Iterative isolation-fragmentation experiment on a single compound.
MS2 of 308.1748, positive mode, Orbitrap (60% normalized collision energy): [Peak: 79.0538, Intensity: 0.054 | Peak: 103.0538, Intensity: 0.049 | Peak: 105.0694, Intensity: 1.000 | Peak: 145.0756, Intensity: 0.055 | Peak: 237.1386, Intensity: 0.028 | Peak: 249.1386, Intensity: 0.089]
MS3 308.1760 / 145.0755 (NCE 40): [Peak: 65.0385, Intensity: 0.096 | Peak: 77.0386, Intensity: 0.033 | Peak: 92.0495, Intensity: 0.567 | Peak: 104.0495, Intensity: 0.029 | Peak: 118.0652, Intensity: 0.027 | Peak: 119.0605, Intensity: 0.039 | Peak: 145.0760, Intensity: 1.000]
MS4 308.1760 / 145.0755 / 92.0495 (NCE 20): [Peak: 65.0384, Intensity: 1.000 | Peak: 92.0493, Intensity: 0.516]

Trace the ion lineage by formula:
C19H22N3O+, minus C10H13NO gives C9H9N2+, minus C3H3N gives C6H6N+
{"adduct": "[M+H]+", "formula": "C19H21N3O", "smiles": "CC(=O)NCCc1nc2ccccc2n1CCc1ccccc1"}
